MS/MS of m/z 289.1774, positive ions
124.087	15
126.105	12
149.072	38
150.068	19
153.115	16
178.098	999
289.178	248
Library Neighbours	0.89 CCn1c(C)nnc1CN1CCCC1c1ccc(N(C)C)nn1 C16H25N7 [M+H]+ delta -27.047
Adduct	[M+H]+
Neutral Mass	288.1699
Formula	C14H20N6O
Fragments	178.098 C9H12N3O+, 149.072 C8H9N2O+
Groups	tertiary amine, pyrrolidine
Smiles	CCn1c(C)nnc1CN1CCCC1c1ccc(O)nn1
Name	6-{1-[(4-ethyl-5-methyl-4H-1,2,4-triazol-3-yl)methyl]pyrrolidin-2-yl}pyridazin-3-ol
Instrument	Bruker timsTOF Pro 2
Collision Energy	20 eV
Ccs	167.0
